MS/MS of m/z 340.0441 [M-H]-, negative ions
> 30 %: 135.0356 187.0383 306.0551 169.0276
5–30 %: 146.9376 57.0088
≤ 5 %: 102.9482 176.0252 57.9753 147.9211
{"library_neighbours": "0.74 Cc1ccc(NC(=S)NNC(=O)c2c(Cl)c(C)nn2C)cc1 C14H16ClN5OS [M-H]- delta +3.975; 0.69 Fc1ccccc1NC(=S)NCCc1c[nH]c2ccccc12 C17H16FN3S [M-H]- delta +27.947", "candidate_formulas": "C13H13ClFN5OS (+0.1 ppm), C10H13F6NO3S (-1.9 ppm), C9H16Cl2F3N3O3 (-2.1 ppm), C12H20ClNO4S2 (-2.5 ppm); 49 CHNOPSFCl formulas within 5 ppm", "formula": "C13H13ClFN5OS", "smiles": "c1cc(NC(=S)NNC(=O)c2nn(C)c(C)c2Cl)ccc1F", "instrument": "Orbitrap ID-X", "collision_energy": "NCE 30"}
